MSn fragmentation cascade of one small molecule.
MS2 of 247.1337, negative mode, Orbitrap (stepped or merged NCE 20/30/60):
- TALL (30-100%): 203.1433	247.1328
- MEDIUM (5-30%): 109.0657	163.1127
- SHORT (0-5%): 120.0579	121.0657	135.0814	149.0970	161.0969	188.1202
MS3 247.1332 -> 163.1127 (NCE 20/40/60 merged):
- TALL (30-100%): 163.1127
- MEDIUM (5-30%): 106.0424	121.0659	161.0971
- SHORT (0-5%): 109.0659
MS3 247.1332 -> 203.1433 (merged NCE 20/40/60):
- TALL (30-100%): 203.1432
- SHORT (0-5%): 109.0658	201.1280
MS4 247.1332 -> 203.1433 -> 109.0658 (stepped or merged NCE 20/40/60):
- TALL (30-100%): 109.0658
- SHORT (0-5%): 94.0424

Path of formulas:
C15H19O3- -(C4H4O2)-> C11H15O-
C15H19O3- -(CO2)-> C14H19O- -(C7H10)-> C7H9O-
- Precursor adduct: [M-H]-
- Composition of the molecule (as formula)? C15H20O3
- Superclass/class: Lipids and lipid-like molecules > Prenol lipids > Sesquiterpenoids
- What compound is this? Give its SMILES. C=C(C(=O)O)C1CCC(C)C2CC(=O)C(C)=C2C1
- Compound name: Rupestonic acid
